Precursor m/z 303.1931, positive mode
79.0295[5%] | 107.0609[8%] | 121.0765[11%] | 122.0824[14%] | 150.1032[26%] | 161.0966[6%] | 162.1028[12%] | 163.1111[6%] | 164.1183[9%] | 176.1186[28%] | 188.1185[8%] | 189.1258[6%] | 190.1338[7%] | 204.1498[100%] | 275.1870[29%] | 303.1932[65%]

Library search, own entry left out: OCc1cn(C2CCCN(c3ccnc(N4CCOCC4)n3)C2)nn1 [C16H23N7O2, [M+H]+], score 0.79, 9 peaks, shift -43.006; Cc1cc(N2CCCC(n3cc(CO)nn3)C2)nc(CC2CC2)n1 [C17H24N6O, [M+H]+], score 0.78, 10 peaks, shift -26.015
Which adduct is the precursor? [M+H]+
Empirical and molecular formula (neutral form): C15H22N6O
Ion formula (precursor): C15H23N6O+
Unsaturation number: 8
Tentative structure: c1cc(N2CCCC(n3cc(CO)nn3)C2)nc(C(C)C)n1
Which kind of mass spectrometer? Bruker timsTOF Pro 2
Energy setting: 20/40/60 eV combined
Collision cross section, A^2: 169.4
